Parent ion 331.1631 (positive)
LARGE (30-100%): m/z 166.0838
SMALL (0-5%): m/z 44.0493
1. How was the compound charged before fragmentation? [M+H]+
2. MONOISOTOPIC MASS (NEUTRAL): 330.1555
3. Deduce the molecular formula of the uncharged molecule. C16H21F3N2O2
4. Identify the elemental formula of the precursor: C16H22F3N2O2+
5. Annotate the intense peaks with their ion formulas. 166.0838 C7H11F3N+
6. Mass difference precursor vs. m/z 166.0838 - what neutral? C9H11NO2
7. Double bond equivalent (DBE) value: 6
8. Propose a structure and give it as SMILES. CCOc1ccc(NC(=O)CN2CCC(C(F)(F)F)CC2)cc1
9. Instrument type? Orbitrap ID-X
10. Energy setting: NCE 60
